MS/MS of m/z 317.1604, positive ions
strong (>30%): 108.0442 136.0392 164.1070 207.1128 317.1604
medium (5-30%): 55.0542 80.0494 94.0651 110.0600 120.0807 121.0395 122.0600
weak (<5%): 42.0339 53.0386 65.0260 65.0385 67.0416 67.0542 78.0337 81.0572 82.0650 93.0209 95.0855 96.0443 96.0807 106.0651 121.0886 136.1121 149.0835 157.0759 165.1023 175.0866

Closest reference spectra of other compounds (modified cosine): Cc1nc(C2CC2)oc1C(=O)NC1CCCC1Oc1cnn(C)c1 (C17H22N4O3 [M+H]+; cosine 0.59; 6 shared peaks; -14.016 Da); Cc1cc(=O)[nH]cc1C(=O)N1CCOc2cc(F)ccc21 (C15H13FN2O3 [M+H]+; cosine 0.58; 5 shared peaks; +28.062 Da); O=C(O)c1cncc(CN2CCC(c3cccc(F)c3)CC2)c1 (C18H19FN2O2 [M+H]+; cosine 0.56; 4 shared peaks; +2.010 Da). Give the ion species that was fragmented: [M+H]+. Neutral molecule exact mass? 316.1535. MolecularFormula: C16H20N4O3. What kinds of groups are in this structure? amide; pyridine. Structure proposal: CC(C)C(NC(=O)c1cccc(=O)n1C)c1nc(C2CC2)no1. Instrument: Orbitrap ID-X, MSn scans merged into one pseudo-MS2. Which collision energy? NCE 20/30/40/60 merged.
